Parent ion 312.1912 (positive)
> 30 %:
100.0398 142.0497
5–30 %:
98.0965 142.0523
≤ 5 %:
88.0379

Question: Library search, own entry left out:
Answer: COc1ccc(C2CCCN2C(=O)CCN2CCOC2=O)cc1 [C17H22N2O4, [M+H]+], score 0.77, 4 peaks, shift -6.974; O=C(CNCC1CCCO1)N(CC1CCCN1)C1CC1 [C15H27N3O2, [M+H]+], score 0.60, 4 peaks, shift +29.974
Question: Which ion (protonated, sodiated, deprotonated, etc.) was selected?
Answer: [M+H]+
Question: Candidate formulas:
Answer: C9H26N7O3P (+1.4 ppm), C15H25N3O4 (-1.9 ppm), C15H28ClF2NO (+3.8 ppm), C13H30FN3S2 (-8.3 ppm); 20 CHNOPSFCl formulas within 10 ppm
Question: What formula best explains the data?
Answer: C15H25N3O4
Question: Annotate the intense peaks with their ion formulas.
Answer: 142.0497 C6H8NO3+; 100.0398 C4H6NO2+; 98.0965 C6H12N+
Question: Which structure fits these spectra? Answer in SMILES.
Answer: C(=O)(NCC)C1(NC(=O)CCN2CCOC2=O)CCCCC1
Question: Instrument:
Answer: Bruker timsTOF Pro 2
Question: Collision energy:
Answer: 40 eV
Question: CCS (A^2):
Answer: 170.5
